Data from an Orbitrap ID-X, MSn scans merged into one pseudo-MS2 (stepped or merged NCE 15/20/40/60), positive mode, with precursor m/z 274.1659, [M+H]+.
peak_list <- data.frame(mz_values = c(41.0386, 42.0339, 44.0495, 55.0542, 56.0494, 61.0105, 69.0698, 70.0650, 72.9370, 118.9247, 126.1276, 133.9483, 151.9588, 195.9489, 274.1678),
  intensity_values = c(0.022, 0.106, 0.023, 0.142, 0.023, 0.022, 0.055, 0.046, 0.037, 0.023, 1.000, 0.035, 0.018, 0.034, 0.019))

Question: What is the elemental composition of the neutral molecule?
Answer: C14H19N5O
Question: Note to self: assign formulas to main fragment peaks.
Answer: 126.1276 C8H16N+; 55.0542 C4H7+; 42.0339 C2H4N+
Question: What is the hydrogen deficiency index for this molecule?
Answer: 8
Question: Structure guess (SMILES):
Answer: CC1(C)CCN(Cc2nc(-c3ccncn3)no2)CC1
